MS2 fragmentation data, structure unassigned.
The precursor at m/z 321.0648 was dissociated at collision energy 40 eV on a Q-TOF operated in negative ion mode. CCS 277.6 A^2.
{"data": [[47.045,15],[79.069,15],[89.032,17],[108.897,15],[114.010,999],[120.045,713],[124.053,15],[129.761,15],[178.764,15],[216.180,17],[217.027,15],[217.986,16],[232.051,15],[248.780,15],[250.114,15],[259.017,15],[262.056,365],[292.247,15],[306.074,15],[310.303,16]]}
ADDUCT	[M-H]-
NEUTRAL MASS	322.0720
FORMULA	C15H15ClN2O4
RDBE	9
SMILES	O=C(O)C(NC(=O)c1cc(Cl)cn1C)c1ccc(OC)cc1
